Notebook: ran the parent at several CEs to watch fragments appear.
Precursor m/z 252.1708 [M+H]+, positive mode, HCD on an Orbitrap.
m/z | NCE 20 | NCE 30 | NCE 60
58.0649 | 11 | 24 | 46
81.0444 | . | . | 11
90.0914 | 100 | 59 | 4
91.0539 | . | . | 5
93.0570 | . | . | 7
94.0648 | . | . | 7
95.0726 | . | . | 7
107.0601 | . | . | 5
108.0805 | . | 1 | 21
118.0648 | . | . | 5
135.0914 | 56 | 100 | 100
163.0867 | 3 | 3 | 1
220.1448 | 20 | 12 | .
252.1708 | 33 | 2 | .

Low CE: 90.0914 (C4H12NO+) most intense. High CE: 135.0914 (C8H11N2+) most intense.
What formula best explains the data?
C13H21N3O2
Any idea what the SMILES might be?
COCCN(C)C(=O)C1CC(C)Cc2cn[nH]c21
